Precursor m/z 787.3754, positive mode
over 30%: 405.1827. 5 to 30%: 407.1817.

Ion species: [2M+Na]+
What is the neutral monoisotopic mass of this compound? 382.1926
Anyone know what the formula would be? C19H30N2O4S
MS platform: Bruker timsTOF Pro 2
CE: stepped 20/40/60 eV
Collision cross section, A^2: 287.0
